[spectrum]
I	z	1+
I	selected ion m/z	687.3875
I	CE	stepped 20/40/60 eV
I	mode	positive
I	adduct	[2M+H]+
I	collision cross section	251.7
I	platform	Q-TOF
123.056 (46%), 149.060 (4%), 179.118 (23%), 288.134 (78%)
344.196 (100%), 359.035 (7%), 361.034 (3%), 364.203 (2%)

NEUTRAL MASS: 343.1896
FORMULA: C19H25N3O3
FRAGMENTS: 344.196 C19H26N3O3+, 288.134 C15H18N3O3+, 179.118 C10H15N2O+, 149.060 C9H9O2+, 123.056 C6H7N2O+
SMILES: CCc1c(C(=O)NCCc2ccc3c(c2)OCO3)cnn1C(C)(C)C
